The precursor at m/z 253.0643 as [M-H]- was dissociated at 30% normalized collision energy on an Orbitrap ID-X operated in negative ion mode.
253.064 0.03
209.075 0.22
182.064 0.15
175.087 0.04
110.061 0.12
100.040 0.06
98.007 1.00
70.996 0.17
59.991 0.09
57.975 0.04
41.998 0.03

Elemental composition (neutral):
C11H14N2O3S
Composition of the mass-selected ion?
C11H13N2O3S-
Fragment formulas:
209.075 C10H13N2OS-, 182.064 C9H12NOS-, 110.061 C6H8NO-, 100.040 C4H6NO2-, 98.007 C4H4NS-
Which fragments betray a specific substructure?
41.998 = cyanate
Predicted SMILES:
Cc1ncsc1C(=O)N1CCCCC1C(=O)O
